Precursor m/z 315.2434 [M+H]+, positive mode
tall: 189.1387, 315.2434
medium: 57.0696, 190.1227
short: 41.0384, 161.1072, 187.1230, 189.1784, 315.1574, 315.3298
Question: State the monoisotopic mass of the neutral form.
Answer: 314.2358
Question: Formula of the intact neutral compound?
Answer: C20H30N2O
Question: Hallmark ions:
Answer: 57.0696 = butyl cation
Question: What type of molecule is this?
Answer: Organic nitrogen compounds > Organonitrogen compounds > N-arylamides
Question: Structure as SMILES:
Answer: CCCC(CCC)C(=O)Nc1c2c(nc3c1CCC3)CCCC2
Question: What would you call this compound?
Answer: N-{1H,2H,3H,5H,6H,7H,8H-CYCLOPENTA[B]QUINOLIN-9-YL}-2-PROPYLPENTANAMIDE
Question: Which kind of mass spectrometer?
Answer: Orbitrap ID-X
Question: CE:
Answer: merged NCE 20/45/60
